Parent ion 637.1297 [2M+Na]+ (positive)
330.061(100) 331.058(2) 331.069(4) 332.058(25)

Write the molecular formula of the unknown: C12H13ClF3N3O. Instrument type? Bruker timsTOF Pro 2. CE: 20 eV. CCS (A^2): 254.8.
